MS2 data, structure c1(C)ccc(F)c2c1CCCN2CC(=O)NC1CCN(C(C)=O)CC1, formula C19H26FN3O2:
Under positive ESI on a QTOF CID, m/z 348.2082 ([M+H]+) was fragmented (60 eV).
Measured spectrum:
123.0614 (11, C8H8F+), 135.0487 (41, C8H6FN+), 143.0734 (4, C10H9N+), 148.0570 (19, C9H7FN+), 149.0646 (16, C9H8FN+), 150.0718 (35, C9H9FN+), 158.0976 (18), 162.0725 (55, C10H9FN+), 163.0800 (59, C10H10FN+), 165.0958 (6, C10H12FN+), 176.0880 (3, C11H11FN+), 178.1035 (100, C11H13FN+)
